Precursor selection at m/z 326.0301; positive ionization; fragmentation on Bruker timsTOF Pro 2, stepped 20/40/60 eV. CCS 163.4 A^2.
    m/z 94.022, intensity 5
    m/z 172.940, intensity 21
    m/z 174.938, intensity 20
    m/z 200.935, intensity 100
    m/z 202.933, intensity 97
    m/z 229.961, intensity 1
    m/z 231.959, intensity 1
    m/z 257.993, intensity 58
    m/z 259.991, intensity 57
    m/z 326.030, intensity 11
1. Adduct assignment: [M+H]+
2. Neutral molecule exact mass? 325.0226
3. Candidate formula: C13H13BrFN3O
4. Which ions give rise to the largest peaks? 257.993 C10H10BrFNO+, 200.935 C7H3BrFO+, 172.940 C6H3BrF+
5. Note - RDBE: 8
6. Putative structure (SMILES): O=C(NCCCn1ccnc1)c1ccc(F)cc1Br
7. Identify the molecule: 2-bromo-4-fluoro-N-[3-(1H-imidazol-1-yl)propyl]benzamide
